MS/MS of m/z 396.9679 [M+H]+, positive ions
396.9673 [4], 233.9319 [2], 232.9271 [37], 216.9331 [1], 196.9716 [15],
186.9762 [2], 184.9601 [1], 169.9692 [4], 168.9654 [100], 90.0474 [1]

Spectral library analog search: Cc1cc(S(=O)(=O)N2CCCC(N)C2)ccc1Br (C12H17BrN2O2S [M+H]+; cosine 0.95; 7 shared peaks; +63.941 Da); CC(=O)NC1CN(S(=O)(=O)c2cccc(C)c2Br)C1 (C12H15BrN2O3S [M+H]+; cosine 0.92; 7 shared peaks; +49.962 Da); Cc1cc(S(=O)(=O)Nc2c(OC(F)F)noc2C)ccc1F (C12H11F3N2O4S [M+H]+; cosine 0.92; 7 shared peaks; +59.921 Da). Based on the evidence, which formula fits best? C12H11BrF2N2O4S. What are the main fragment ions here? 232.9271 C7H6BrO2S+. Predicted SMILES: Cc1ccc(Br)cc1S(=O)(=O)Nc1c(OC(F)F)noc1C. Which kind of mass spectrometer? Bruker timsTOF Pro 2. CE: 20 eV. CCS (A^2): 171.1.
